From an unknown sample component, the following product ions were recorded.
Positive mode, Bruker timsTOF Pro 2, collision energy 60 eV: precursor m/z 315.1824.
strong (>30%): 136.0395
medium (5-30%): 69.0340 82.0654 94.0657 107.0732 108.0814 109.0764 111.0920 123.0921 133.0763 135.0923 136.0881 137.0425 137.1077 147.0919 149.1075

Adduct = [M+H]+
Formula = C17H22N4O2
Groups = amide, pyrrolidine, pyrazole
Name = 5-cyclopropyl-3-[2-(1,3,5-trimethyl-1H-pyrazol-4-yl)pyrrolidine-1-carbonyl]-1,2-oxazole
Smiles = Cc1nn(C)c(C)c1C1CCCN1C(=O)c1cc(C2CC2)on1
